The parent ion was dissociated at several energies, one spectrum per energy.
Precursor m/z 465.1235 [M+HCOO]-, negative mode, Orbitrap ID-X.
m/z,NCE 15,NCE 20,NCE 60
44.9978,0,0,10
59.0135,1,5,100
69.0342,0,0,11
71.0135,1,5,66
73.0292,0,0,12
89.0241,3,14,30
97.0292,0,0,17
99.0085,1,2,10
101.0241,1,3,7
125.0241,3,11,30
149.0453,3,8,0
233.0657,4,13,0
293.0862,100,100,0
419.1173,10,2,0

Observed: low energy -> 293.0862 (C11H17O9-) base peak; high energy -> 59.0135 (C2H3O2-) base peak.
Q: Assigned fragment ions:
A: 419.1173 C17H23O12-, 293.0862 C11H17O9-, 233.0657 C9H13O7-, 125.0241 C6H5O3-, 97.0292 C5H5O2-, 89.0241 C3H5O3-, 73.0292 C3H5O2-, 71.0135 C3H3O2-
Q: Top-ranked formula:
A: C17H24O12
Q: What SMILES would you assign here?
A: Cc1occc(=O)c1OC1OC(COC2OCC(O)(CO)C2O)C(O)C(O)C1O
